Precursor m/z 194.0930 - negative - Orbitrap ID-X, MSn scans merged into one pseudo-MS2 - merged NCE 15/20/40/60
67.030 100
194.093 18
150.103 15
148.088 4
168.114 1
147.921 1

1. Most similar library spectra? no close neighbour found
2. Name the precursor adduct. [M-H]-
3. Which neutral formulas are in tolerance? C9H13N3O2 (-2.6 ppm)
4. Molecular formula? C9H13N3O2
5. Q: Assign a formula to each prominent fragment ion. 150.103 C8H12N3-; 148.088 C8H10N3-; 67.030 C3H3N2-
6. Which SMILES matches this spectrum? O=C(O)c1ccn(C2CCCNC2)n1
